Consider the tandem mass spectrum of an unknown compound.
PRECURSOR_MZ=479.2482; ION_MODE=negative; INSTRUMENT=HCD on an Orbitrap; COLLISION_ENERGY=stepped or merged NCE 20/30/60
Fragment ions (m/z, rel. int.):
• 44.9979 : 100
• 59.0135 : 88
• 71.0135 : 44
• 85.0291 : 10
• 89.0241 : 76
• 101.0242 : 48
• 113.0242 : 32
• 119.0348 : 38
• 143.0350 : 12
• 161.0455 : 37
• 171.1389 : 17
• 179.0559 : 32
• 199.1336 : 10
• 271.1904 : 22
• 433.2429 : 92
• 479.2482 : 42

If [M+HCOO]- is correct, the neutral compound is 479.2482 - 44.9982 = 434.2500 Da.
We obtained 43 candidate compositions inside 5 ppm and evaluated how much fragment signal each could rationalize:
C22H39FO5S -0.5 ppm, 100%
C18H30N10O3 -0.5 ppm, 100%
C20H33F3N4O3 -1.1 ppm, 100%
C15H31FN10O4 -3.2 ppm, 100%
C21H38O9 -3.7 ppm, 100%
Coverage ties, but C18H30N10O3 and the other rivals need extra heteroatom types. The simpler C21H38O9 is right (-3.7 ppm; RDBE 3).
Sub-formulas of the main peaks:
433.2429 C21H37O9-, loss of formic acid from the adduct (CH2O2)
119.0348 C4H7O4-, loss of C18H32O7
101.0242 C4H5O3-, loss of C18H34O8
89.0241 C3H5O3-, loss of C19H34O8
71.0135 C3H3O2-, loss of C19H36O9
59.0135 C2H3O2-, loss of C20H36O9; acetate or sugar cross-ring ion
44.9979 CHO2-, loss of C21H38O9
Which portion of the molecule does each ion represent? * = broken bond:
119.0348 *OC(CO)C(O)C(*)O
Chemical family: Lipids and lipid-like molecules > Prenol lipids
Best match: CC(C)CCC1(O)C(=O)C(C)(C)C(OC2OC(CO)C(O)C(O)C2O)C(C)(C)C1O [C21H38O9]
